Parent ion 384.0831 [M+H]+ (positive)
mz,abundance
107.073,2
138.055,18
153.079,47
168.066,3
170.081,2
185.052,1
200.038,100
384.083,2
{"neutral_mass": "383.0751", "candidate_formulas": "C16H15F2N3O4S (+1.8 ppm), C12H20ClFN5O2PS (+2.7 ppm), C19H11F6NO (+3.5 ppm), C12H15ClN9O2P (-4.3 ppm); 78 CHNOPSFCl formulas within 5 ppm", "formula": "C16H15F2N3O4S", "precursor_ion": "C16H16F2N3O4S+", "fragments": "200.038 C8H10NO3S+; 153.079 C8H11NO2+; 138.055 C7H8NO2+", "name": "pantoprazole", "smiles": "COc1ccnc(C[S+]([O-])c2nc3ccc(OC(F)F)cc3[nH]2)c1OC", "instrument": "Orbitrap ID-X", "collision_energy": "NCE 15%"}
